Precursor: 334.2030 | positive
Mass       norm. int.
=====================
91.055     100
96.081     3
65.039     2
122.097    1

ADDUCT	[M+H]+
FORMULA	C20H23N5
FRAGMENTS	96.081 C6H10N+; 91.055 C7H7+
SMILES	N#Cc1cnc(N2CCC3C(CCCN3Cc3ccccc3)C2)cn1
INSTRUMENT	Bruker timsTOF Pro 2
COLLISION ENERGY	40 eV
CCS	189.5
